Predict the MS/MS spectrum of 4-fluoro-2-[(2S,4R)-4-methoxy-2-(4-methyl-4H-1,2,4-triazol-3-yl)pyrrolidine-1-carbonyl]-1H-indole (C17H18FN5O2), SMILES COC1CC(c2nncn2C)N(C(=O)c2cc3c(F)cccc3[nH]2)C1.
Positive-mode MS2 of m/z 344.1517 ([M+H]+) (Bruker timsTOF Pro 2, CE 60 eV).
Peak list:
162.036 999 C9H5FNO+
134.041 871 C8H5FN+
107.030 797
84.056 194 C3H6N3+
100.076 91 C5H10NO+
68.050 52 C4H6N+
